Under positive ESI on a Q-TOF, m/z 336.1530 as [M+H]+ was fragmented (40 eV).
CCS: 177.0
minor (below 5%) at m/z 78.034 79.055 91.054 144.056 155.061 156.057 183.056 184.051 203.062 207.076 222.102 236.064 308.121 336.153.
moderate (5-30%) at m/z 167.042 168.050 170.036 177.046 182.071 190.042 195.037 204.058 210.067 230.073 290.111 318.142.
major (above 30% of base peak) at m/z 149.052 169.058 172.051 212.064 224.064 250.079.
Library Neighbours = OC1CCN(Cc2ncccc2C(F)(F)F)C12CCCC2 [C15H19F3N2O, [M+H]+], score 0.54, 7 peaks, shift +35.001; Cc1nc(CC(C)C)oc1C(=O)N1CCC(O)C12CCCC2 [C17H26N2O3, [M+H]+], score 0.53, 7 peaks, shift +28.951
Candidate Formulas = C19H23ClFNO (+1.5 ppm), C17H19F2N3O2 (+3.6 ppm), C11H22ClN7O3 (-4.6 ppm); 43 CHNOPSFCl formulas within 10 ppm
Formula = C17H19F2N3O2
Fragments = 250.079 C12H10F2N3O+, 224.064 C10H8F2N3O+, 212.064 C9H8F2N3O+, 169.058 C8H7F2N2+, 168.050 C8H6F2N2+
Smiles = C1CC1(CNC(=O)c1c(C(F)F)nc2ccccn12)C1(O)CCC1
